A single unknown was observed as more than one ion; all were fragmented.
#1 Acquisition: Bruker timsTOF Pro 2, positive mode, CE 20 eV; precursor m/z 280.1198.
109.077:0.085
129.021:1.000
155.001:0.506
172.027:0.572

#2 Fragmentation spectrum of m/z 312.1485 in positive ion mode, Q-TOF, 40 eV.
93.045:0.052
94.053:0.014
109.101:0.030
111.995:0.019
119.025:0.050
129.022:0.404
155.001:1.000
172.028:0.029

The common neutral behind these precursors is 311.1387 from 280.1198 as [M+H-CH3OH]+, 311.1412 from 312.1485 as [M+H]+.
1. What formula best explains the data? C15H22ClN3O2
2. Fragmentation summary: from the [M+H-CH3OH]+ precursor, 172.027 C6H7ClN3O+; 155.001 C6H4ClN2O+; 129.021 C5H6ClN2+; 109.077 C6H9N2+
3. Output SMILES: COC1CCC(CCNC(=O)Nc2cncc(Cl)c2)CC1
4. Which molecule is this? 1-(5-chloropyridin-3-yl)-3-[2-(4-methoxycyclohexyl)ethyl]urea
